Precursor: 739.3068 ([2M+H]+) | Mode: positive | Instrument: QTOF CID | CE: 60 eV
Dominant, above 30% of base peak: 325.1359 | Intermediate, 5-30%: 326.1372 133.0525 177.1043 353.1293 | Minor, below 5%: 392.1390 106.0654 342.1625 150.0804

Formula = C20H20FN3O3
Groups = amide, imide, aniline nitrogen, benzene ring, aryl fluoride
Smiles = C(N)(=O)Cc1ccc(NC2CC(=O)N(CCc3ccccc3F)C2=O)cc1
